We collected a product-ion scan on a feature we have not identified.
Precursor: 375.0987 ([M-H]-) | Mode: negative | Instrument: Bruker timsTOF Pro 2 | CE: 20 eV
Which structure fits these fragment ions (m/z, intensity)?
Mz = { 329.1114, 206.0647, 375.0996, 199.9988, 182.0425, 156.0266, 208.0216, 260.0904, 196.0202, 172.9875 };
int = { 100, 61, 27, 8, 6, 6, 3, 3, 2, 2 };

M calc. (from [M-H]-): 375.0987 + 1.0073 = 376.1060 Da
140 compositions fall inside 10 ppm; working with C19H18F2N2O2S (+0.7 ppm; RDBE 11).
Subformula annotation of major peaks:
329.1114 C18H15F2N2O2-, loss of CH2S
208.0216 C10H4F2NO2-, loss of C9H13NS
206.0647 C11H12NOS-, loss of C8H5F2NO
199.9988 C8H4F2NOS-, loss of C11H13NO
182.0425 C9H6F2NO-, loss of C10H11NOS
156.0266 C7H4F2NO-, loss of C12H13NOS
Cleaved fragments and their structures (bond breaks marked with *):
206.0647 *SCC(*)C(=O)Nc1ccc(C)cc1C
199.9988 *SCN(*)C(=O)c1cc(F)cc(F)c1
156.0266 *N(*)C(=O)c1cc(F)cc(F)c1
The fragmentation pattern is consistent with Cc1ccc(NC(=O)C2CSCN2C(=O)c2cc(F)cc(F)c2)c(C)c1, formula C19H18F2N2O2S.
This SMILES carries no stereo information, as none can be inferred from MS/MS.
